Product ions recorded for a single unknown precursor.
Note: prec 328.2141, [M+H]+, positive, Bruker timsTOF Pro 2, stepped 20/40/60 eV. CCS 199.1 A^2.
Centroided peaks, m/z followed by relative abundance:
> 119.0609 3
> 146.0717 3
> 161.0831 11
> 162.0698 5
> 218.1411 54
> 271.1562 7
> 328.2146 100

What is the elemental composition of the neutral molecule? C18H25N5O. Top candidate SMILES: CN1CCN(c2ccc(-c3noc(CCC4(C)CC4)n3)nc2)CC1.
